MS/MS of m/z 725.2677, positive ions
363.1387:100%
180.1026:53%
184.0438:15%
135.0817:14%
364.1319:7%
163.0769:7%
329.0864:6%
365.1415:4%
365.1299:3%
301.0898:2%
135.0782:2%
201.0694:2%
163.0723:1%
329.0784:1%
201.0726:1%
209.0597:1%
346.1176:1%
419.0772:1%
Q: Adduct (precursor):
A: [2M+H]+
Q: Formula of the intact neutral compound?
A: C18H22N2O4S
Q: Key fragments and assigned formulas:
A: 184.0438 C8H10NO2S+; 180.1026 C10H14NO2+; 163.0769 C10H11O2+; 135.0817 C9H11O+
Q: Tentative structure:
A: COc1cc(CC(=O)NC(C)c2cccc(S(N)(=O)=O)c2)ccc1C
Q: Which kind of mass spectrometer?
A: Bruker timsTOF Pro 2
Q: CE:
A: 40 eV
Q: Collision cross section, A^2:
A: 260.7
